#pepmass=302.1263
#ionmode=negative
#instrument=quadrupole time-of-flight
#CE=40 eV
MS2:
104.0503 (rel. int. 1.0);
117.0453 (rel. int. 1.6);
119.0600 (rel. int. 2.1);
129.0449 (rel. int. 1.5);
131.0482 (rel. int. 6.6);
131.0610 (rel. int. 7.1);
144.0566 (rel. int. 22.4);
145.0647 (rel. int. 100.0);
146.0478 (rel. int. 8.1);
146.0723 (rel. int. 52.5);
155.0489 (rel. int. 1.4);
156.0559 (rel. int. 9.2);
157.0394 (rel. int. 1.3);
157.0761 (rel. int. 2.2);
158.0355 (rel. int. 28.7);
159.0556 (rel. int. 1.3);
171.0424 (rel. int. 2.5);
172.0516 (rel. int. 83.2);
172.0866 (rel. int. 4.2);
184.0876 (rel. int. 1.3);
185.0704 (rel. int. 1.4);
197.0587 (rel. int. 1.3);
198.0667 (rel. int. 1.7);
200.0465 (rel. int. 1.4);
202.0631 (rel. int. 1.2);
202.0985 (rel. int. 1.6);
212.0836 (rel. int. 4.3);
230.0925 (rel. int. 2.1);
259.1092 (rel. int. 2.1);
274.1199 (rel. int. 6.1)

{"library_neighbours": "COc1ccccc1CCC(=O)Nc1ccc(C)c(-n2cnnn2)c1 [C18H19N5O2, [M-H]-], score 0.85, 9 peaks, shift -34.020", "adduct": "[M-H]-", "candidate_formulas": "C7H23ClN7O2P (-1.2 ppm), C14H17N5O3 (+1.4 ppm), C14H25NO2S2 (+3.0 ppm), C11H24ClF2N3S (-3.9 ppm); 29 CHNOPSFCl formulas within 10 ppm", "formula": "C14H17N5O3", "precursor_ion": "C14H16N5O3-", "fragments": "144.0566 C8H6N3-", "rdbe": "9", "smiles": "c1(NC(=O)C2OCCOC2C)cccc(-n2cnnn2)c1C"}
